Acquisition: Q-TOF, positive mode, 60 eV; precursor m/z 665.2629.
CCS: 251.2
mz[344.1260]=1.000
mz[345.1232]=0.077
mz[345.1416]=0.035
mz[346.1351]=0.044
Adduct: [2M+Na]+
Formula: C20H19NO3
Precursor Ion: C40H38N2NaO6+
